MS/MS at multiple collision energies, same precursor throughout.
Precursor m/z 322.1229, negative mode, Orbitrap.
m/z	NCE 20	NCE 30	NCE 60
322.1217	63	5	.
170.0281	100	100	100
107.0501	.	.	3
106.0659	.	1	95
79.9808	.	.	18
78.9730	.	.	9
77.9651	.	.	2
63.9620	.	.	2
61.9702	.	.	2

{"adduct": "[M-H]-", "fragments": "170.0281 C7H8NO2S-, 106.0659 C7H8N-, 79.9808 H2NO2S-", "formula": "C15H21N3O3S", "class": "Benzene and substituted derivatives / Benzenesulfonamides", "smiles": "Cc1ccc(S(=O)(=O)NC(=O)NN2CC3CCCC3C2)cc1", "name": "gliclazide"}
